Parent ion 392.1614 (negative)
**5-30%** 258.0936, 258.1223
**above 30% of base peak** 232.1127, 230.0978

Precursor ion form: [M+HCOO]-. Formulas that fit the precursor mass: C21H21N3O2 (-0.5 ppm), C14H18FN9O (+3.9 ppm), C9H24F2N7O3P (-4.1 ppm), C11H22FN9OS (-5.8 ppm); 48 CHNOPSFCl formulas within 10 ppm. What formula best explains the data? C21H21N3O2. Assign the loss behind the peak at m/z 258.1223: C8H6O2. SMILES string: Cc1c(CC(=O)N(C)CC(N)=O)c(-c2ccccc2)nc2ccccc12. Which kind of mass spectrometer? Bruker timsTOF Pro 2. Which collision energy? 40 eV. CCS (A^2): 198.3.
